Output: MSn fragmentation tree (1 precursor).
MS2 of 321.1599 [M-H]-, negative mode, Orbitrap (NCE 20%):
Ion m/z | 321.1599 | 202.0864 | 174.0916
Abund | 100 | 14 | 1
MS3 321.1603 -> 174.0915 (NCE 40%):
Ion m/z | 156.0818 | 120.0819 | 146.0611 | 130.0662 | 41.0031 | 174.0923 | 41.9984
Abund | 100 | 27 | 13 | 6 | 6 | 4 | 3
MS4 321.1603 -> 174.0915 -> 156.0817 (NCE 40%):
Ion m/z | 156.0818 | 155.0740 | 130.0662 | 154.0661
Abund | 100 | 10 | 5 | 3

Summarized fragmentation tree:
C20H21N2O2- -(C9H9NO)-> C11H12NO- -(H2O)-> C11H10N-
1. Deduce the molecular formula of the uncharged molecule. C20H22N2O2
2. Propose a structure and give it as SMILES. Cc1cccc(C)c1NC(=O)C1CC(=O)N(Cc2ccccc2)C1
